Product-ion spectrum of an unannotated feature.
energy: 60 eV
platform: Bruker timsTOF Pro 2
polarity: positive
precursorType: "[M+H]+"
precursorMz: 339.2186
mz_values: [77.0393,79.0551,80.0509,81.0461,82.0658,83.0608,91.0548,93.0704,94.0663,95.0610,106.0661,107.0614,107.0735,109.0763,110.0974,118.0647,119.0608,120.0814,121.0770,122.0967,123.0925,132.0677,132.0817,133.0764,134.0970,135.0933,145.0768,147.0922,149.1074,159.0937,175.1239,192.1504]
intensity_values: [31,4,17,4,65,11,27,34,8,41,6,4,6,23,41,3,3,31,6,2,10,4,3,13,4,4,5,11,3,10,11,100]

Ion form [M+H]+; neutral M computed as 339.2186 - 1.0073 = 338.2113.
Accurate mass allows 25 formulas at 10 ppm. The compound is C20H26N4O (+2.0 ppm, 10 rings plus double bonds).
Product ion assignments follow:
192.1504 C11H18N3+, loss of C9H9NO
110.0974 C7H12N+, loss of C13H15N3O
95.0610 C5H7N2+, loss of C15H20N2O
93.0704 C7H9+, loss of C13H18N4O
82.0658 C5H8N+, loss of C15H19N3O
Portions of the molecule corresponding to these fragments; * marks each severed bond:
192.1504 *N1C2CCC1CC(c1ccnn1C)C2
110.0974 *C1CC2CCC(C1)N2*
95.0610 *C(*)c1ccnn1C
Matched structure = N-(2,4-dimethylphenyl)-3-(1-methyl-1H-pyrazol-5-yl)-8-azabicyclo[3.2.1]octane-8-carboxamide, C20H26N4O, Cc1ccc(NC(=O)N2C3CCC2CC(c2ccnn2C)C3)c(C)c1
